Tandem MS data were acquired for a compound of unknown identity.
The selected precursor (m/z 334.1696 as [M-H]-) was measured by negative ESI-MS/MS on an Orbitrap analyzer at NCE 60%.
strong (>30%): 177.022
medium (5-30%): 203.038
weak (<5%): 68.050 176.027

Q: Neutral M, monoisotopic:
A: 335.1764
Q: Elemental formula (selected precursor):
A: C18H25ClN3O-
Q: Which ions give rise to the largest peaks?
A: 203.038 C11H8ClN2-, 177.022 C9H6ClN2-, 176.027 C10H7ClN-, 68.050 C4H6N-
Q: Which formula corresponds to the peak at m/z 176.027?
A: C10H7ClN-
Q: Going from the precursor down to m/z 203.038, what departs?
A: C7H17NO
Q: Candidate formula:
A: C18H26ClN3O
Q: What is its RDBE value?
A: 7
Q: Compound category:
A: Organoheterocyclic compounds > Quinolines and derivatives > Aminoquinolines and derivatives
Q: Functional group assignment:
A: alcohol; tertiary amine; benzene ring; pyridine; aryl chloride
Q: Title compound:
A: Hydroxychloroquine
Q: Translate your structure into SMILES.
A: CCN(CCO)CCCC(C)Nc1ccnc2cc(Cl)ccc12
